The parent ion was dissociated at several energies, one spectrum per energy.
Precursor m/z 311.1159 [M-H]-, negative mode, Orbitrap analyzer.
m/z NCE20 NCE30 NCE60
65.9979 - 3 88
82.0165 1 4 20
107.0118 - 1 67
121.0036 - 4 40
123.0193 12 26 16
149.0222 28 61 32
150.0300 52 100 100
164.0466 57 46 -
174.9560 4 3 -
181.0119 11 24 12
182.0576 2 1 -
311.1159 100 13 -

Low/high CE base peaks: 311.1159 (C16H15N4O3-) / 150.0300 (C6H4N3O2-).
Formula: C16H16N4O3
Name: N-(2,6-DIMETHYLPHENYL)-2-{3-METHYL-4-OXO-4H,5H-[1,2]OXAZOLO[5,4-D]PYRIMIDIN-5-YL}ACETAMIDE
Smiles: Cc1cccc(C)c1NC(=O)Cn1cnc2onc(C)c2c1=O
